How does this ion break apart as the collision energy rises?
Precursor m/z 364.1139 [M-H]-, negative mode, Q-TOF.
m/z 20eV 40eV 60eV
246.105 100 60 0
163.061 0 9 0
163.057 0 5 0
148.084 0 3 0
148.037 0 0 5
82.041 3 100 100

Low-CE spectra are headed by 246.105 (C13H13FN3O-); high-CE spectra are headed by 82.041 (C3H4N3-).
{"fragments": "246.105 C13H13FN3O-; 82.041 C3H4N3-", "formula": "C17H20FN3O3S", "smiles": "CC(CC(=O)Nc1ccnn1C1CCS(=O)(=O)C1)c1ccc(F)cc1"}
